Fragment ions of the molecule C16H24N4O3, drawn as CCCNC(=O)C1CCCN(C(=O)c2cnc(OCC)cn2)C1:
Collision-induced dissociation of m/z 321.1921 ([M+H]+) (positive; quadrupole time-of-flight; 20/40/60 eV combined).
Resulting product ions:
strong (>30%): 95.0243 [C4H3N2O+] 123.0195 [C5H3N2O2+] 123.0558 [C6H7N2O+] 151.0507 [C7H7N2O2+] 153.1390 [C9H17N2+] 321.1928 [C16H25N4O3+]
medium (5-30%): 111.0922 [C6H11N2+] 262.1189 [C13H16N3O3+] 303.1827 [C16H23N4O2+]
weak (<5%): 68.0134 [C3H2NO+] 82.0653 [C5H8N+] 84.0811 [C5H10N+] 150.0670 [C7H8N3O+] 154.1227 [C9H16NO+] 175.1231 192.1129 [C10H14N3O+] 261.1353 [C13H17N4O2+]
Ion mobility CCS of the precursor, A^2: 179.9
